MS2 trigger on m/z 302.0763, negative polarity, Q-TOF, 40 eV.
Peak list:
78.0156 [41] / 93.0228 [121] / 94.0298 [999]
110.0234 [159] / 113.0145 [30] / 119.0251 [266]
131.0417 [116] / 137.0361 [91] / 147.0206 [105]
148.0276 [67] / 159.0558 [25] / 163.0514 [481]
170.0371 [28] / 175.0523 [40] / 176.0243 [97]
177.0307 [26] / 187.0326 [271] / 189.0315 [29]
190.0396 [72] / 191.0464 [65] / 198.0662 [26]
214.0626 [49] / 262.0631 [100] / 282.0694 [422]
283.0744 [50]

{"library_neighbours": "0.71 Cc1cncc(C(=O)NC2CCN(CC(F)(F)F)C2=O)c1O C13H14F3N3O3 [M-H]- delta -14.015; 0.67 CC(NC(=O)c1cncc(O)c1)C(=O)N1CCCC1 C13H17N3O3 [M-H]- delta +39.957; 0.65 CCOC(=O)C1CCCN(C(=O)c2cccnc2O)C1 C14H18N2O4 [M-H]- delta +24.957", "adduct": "[M-H]-", "neutral_mass": "303.0831", "candidate_formulas": "C12H12F3N3O3 (+1.7 ppm), C9H13F4N3O4 (-2.1 ppm), C14H13N3O5 (-6.4 ppm), C12H18ClN3O2S (+9.1 ppm); 48 CHNOPSFCl formulas within 10 ppm", "formula": "C12H12F3N3O3", "fragments": "282.0694 C12H10F2N3O3-, 163.0514 C8H7N2O2-, 94.0298 C5H4NO-", "smiles": "O=C(NC1CCN(CC(F)(F)F)C1=O)c1cncc(O)c1"}
